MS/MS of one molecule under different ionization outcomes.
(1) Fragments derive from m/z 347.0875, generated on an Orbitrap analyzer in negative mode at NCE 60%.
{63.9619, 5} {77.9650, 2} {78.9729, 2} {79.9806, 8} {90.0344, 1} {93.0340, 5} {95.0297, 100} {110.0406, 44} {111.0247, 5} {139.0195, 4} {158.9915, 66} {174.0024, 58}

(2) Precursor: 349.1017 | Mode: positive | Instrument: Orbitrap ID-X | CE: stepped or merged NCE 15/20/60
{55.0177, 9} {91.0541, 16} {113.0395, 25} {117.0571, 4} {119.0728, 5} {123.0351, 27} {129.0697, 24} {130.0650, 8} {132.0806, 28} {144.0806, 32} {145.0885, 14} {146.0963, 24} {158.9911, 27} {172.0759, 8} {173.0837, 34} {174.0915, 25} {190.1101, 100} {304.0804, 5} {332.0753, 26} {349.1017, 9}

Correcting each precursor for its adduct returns 348.0948 from 347.0875 as [M-H]-, 348.0944 from 349.1017 as [M+H]+.
From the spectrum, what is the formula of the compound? C17H17FN2O3S
Write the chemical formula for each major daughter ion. from the [M+H]+ precursor, 190.1101 C11H14N2O+, 173.0837 C11H11NO+, 158.9911 C6H4FO2S+, 144.0806 C10H10N+, 132.0806 C9H10N+
What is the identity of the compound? rac-4-fluoro-N-[(2R,3S)-6-oxo-2-phenylpiperidin-3-yl]benzene-1-sulfonamide
Candidate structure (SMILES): O=C1CCC(NS(=O)(=O)c2ccc(F)cc2)C(c2ccccc2)N1
